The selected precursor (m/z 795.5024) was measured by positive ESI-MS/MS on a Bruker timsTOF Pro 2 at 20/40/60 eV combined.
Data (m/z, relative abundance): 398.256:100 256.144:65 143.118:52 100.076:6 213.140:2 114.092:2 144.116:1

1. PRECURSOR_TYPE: [2M+H]+
2. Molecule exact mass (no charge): 397.2478
3. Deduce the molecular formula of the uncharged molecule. C22H31N5O2
4. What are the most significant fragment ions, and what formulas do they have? 398.256 C22H32N5O2+; 256.144 C15H18N3O+; 143.118 C7H15N2O+
5. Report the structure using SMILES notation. O=C(NC(c1nc2ccccc2[nH]1)C1CCCCC1)N1CC(N2CCC(O)C2)C1
6. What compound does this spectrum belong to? N-[(1H-1,3-benzodiazol-2-yl)(cyclohexyl)methyl]-3-[(3R)-3-hydroxypyrrolidin-1-yl]azetidine-1-carboxamide
